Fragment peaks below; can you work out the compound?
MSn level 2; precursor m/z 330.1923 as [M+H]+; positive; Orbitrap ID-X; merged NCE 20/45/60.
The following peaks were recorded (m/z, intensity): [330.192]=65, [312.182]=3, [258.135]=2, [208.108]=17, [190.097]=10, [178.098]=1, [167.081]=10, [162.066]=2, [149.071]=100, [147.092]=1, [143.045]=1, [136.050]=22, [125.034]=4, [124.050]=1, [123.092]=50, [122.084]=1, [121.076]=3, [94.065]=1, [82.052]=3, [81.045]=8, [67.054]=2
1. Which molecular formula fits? C17H23N5O2
2. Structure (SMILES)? Cn1nc(C2CCCOC2)cc1NC(=O)c1cnc2n1CCCC2
